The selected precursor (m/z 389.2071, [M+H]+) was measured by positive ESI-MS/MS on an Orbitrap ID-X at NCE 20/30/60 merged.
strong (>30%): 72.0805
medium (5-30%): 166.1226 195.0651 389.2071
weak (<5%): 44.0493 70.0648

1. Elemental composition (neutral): C21H28N2O5
2. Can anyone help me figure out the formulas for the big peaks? 195.0651 C10H11O4+, 166.1226 C10H16NO+, 72.0805 C4H10N+, 70.0648 C4H8N+, 44.0493 C2H6N+
3. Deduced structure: COc1cc(C(=O)NCc2ccc(OCCN(C)C)cc2)cc(OC)c1OC
4. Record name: trimethobenzamide
